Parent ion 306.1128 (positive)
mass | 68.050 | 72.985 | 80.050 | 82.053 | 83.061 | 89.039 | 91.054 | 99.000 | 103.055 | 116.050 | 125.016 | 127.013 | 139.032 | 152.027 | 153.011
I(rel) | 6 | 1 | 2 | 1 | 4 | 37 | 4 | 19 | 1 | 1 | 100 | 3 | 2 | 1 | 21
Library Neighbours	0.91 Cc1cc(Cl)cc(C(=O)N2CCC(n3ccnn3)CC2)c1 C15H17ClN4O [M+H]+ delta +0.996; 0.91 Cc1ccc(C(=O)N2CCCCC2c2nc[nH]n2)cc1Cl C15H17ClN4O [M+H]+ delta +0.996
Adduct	[M+H]+
Neutral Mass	305.1043
Formula	C14H16ClN5O
Precursor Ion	C14H17ClN5O+
Fragments	153.011 C8H6ClO+, 125.016 C7H6Cl+, 89.039 C7H5+
Smiles	Cc1cccc(C(=O)NC2CNCC2n2ccnn2)c1Cl
Instrument	Bruker timsTOF Pro 2
Collision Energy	60 eV
